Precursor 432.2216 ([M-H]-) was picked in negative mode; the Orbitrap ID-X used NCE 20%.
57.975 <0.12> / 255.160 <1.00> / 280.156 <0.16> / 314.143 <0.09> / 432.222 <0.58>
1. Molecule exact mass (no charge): 433.2300
2. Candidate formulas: C24H33ClFN3O (-1.7 ppm), C25H31N5S (-2.6 ppm), C19H30F3N5O3 (-2.8 ppm), C20H34F2N3O3P (-3.9 ppm); 44 CHNOPSFCl formulas within 5 ppm
3. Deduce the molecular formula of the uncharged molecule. C25H31N5S
4. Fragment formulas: 314.143 C16H20N5S-, 255.160 C15H19N4-, 57.975 CNS-
5. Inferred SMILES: Cc1cccc(CCNC(=S)Nc2ccc3nc(N4CCN(C)CC4)cc(C)c3c2)c1
6. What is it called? 3-[4-METHYL-2-(4-METHYLPIPERAZIN-1-YL)QUINOLIN-6-YL]-1-[2-(3-METHYLPHENYL)ETHYL]THIOUREA
